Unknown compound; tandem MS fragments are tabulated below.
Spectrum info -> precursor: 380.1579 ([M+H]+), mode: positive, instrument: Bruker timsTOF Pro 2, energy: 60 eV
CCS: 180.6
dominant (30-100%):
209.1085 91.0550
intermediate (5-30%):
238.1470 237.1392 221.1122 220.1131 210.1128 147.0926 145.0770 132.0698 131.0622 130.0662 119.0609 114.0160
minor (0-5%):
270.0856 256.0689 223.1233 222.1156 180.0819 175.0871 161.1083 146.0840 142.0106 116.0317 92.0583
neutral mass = 379.1496
fragments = 270.0856 C15H10F2N3+, 223.1233 C15H15N2+, 222.1156 C15H14N2+, 175.0871 C10H11N2O+, 114.0160 C5H2F2N+
formula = C22H19F2N3O
rdbe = 14
smiles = O=C(c1ncc(F)cc1F)N1CCCN(Cc2ccccc2)c2ccccc21
name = 1-benzyl-5-(3,5-difluoropyridine-2-carbonyl)-2,3,4,5-tetrahydro-1H-1,5-benzodiazepine
